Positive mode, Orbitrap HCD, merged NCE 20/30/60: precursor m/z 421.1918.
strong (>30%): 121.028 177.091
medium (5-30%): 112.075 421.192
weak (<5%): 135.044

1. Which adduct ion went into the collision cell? [M+H]+
2. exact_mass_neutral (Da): 420.1831
3. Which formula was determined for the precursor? C20H29N4O4S+
4. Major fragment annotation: 177.091 C11H13O2+, 135.044 C8H7O2+, 121.028 C7H5O2+, 112.075 C6H10NO+
5. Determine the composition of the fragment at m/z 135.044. C8H7O2+
6. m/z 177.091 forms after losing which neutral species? C9H16N4O2S
7. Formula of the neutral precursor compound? C20H28N4O4S
8. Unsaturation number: 9
9. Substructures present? amide, sulfonamide, benzene ring, imidazole
10. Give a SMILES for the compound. CCCCOc1ccc(C(=O)N2CCCN(S(=O)(=O)c3cn(C)cn3)CC2)cc1
